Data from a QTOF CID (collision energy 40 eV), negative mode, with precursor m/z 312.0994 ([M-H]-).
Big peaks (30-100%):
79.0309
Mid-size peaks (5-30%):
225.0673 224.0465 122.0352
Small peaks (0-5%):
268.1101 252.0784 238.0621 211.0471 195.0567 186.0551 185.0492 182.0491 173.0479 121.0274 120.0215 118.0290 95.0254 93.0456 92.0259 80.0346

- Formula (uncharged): C16H15N3O4
- Molecular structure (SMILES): COc1ccc(C2(NC(=O)c3cnc(C(=O)O)cn3)CC2)cc1
